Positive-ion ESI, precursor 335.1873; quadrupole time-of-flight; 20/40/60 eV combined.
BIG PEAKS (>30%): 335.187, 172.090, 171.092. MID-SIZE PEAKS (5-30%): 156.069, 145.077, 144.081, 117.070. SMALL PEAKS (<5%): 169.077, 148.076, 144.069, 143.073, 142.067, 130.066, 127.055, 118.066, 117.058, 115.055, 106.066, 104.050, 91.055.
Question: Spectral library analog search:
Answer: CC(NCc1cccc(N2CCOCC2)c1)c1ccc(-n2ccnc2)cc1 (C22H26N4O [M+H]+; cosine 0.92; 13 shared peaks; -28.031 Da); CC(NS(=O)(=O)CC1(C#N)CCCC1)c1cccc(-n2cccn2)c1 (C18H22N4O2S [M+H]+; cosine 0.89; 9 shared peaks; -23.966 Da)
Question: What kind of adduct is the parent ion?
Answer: [M+H]+
Question: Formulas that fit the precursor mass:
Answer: C20H22N4O (+2.0 ppm), C10H20F2N10O (+3.2 ppm), C16H28ClFN2O2 (-6.9 ppm); 32 CHNOPSFCl formulas within 10 ppm
Question: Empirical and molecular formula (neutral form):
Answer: C20H22N4O
Question: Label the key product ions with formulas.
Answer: 171.092 C11H11N2+, 156.069 C10H8N2+, 145.077 C9H9N2+
Question: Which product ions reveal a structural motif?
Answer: 91.055 = benzyl/tropylium
Question: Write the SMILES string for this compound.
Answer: CC(=O)Nc1cccc(CNC(C)c2ccc(-n3ccnc3)cc2)c1
